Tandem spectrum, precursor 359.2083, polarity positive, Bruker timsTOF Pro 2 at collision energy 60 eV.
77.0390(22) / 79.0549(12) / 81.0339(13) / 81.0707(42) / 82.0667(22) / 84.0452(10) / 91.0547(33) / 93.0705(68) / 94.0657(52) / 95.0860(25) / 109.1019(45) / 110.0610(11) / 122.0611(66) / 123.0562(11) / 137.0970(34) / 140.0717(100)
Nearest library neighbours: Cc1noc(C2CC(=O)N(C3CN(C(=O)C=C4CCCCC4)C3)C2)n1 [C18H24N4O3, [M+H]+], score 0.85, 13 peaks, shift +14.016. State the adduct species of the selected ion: [M+H]+. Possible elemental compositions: C10H28FN8O3P (+1.2 ppm), C19H26N4O3 (+1.5 ppm), C16H33ClF2N2S (-3.0 ppm), C17H23FN8 (-5.4 ppm); 45 CHNOPSFCl formulas within 10 ppm. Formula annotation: C19H26N4O3. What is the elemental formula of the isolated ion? C19H27N4O3+. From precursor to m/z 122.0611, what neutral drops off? C12H19N3O2. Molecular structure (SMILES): Cc1noc(C2CC(=O)N(C3CN(C(=O)C=C4CCC(C)CC4)C3)C2)n1. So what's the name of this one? 4-(3-methyl-1,2,4-oxadiazol-5-yl)-1-{1-[2-(4-methylcyclohexylidene)acetyl]azetidin-3-yl}pyrrolidin-2-one.
